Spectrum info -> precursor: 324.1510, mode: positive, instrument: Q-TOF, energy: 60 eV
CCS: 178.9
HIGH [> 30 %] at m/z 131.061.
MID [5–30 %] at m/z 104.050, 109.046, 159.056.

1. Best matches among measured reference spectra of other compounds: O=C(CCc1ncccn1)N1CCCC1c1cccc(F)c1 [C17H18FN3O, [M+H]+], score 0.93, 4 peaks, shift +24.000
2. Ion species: [M+H]+
3. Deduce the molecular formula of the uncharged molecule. C19H18FN3O
4. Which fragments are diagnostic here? 109.046 = fluorobenzyl
5. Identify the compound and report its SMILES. O=C(Cc1c[nH]c2ncccc12)N(Cc1ccccc1F)C1CC1
